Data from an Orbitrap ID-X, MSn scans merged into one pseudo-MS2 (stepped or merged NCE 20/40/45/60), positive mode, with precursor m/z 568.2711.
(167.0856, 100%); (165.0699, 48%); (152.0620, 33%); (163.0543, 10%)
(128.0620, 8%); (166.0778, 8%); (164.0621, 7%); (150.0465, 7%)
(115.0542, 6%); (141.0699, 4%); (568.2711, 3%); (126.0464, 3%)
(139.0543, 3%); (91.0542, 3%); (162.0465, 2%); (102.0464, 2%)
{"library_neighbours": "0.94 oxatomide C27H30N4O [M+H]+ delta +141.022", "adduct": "[M+H]+", "candidate_formulas": "C36H33N5O2 (+0.7 ppm), C19H44Cl2FN9O3S (-1.9 ppm), C34H38N3O3P (-2.2 ppm), C22H44F2NO11P (+3.2 ppm); 176 CHNOPSFCl formulas within 5 ppm", "formula": "C36H33N5O2", "fragments": "167.0856 C13H11+, 165.0699 C13H9+, 152.0620 C12H8+", "class": "Benzene and substituted derivatives / Biphenyls and derivatives", "groups": "alcohol; benzene ring; imidazole; pyrimidine", "smiles": "OCC(Cc1ccccc1)Nc1nc(Oc2ccc3c(c2)CCC3)nc2c1ncn2Cc1ccc(-c2ccccc2)cc1", "name": "QS11"}
